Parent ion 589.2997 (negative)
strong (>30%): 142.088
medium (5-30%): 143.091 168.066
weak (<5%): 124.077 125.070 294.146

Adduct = [2M-H]-
Formula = C14H21N3O4
Fragments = 168.066 C8H10NO3-; 142.088 C7H12NO2-
Name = 4-({[5-(propan-2-yl)-1,2-oxazol-3-yl]carbamoyl}amino)cyclohexane-1-carboxylic acid
Smiles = CC(C)c1cc(NC(=O)NC2CCC(C(=O)O)CC2)no1
Instrument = Bruker timsTOF Pro 2
Collision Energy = 60 eV
Ccs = 254.6
